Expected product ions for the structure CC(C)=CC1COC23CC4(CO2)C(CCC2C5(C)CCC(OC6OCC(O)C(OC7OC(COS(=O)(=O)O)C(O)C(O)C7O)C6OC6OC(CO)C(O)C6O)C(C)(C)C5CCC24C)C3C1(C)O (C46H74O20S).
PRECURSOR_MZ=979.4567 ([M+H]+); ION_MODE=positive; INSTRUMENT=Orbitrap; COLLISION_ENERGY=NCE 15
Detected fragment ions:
strong (>30%): 473.3620 [C30H49O4+]
medium (5-30%): 455.3517 [C30H47O3+]
weak (<5%): 265.0917 295.1022 437.3412 [C30H45O2+]
